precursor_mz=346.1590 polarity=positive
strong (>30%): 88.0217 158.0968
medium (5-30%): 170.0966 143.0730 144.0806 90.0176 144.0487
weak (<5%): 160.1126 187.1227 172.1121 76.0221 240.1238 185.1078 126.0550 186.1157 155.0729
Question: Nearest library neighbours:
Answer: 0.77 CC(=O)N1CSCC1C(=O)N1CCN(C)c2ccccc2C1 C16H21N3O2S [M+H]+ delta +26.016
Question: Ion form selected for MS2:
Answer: [M+H]+
Question: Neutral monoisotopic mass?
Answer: 345.1511
Question: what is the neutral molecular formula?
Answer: C18H23N3O2S
Question: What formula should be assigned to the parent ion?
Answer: C18H24N3O2S+
Question: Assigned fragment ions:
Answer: 158.0968 C11H12N+, 143.0730 C10H9N+, 88.0217 C3H6NS+
Question: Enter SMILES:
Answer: CCC(=O)N1CSCC1C(=O)NCCc1c[nH]c2cc(C)ccc12
Question: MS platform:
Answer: Bruker timsTOF Pro 2
Question: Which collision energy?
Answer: 40 eV
Question: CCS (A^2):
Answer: 176.2
